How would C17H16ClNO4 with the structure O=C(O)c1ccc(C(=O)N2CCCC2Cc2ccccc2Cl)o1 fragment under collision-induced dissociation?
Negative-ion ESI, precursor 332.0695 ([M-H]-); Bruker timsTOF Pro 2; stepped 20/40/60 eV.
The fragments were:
No., Ion m/z, int, annotation
1, 288.0798, 999, C16H15ClNO2-
2, 110.0246, 228, C5H4NO2-
3, 220.0532, 77, C12H11ClNO-
4, 332.0691, 22, C17H15ClNO4-
